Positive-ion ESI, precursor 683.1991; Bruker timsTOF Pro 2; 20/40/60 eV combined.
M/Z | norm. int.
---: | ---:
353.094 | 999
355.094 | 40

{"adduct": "[2M+Na]+", "formula": "C17H18N2O3S"}
